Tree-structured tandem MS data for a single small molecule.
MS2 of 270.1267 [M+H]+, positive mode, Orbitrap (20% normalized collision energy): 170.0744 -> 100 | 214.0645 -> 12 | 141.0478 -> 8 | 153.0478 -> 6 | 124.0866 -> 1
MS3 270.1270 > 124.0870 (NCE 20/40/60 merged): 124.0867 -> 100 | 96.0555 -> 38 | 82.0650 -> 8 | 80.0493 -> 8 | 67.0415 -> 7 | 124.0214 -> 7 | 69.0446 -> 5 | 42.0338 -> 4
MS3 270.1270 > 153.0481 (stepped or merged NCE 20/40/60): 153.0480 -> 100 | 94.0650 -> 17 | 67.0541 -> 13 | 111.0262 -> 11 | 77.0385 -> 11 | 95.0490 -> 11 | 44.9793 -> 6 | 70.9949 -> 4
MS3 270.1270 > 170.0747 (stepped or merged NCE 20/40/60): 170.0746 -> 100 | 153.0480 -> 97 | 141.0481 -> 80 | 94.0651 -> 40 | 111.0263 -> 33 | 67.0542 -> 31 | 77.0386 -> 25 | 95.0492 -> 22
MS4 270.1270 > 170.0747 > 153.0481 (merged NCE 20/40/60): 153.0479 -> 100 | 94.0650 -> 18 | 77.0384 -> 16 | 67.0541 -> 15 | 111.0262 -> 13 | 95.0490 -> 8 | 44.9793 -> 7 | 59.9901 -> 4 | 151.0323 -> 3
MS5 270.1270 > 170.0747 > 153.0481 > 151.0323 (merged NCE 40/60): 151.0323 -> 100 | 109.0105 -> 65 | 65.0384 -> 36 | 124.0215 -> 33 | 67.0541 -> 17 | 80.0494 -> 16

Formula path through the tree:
C12H20N3O2S+ -(C5H11NO2)-> C7H9N2S+
C12H20N3O2S+ -(C5H8O2)-> C7H12N3S+ -(H3N)-> C7H9N2S+ -(H2)-> C7H7N2S+
From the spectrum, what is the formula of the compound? C12H19N3O2S
Translate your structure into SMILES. CC(C)(C)OC(=O)N1CCCC1c1csc(N)n1
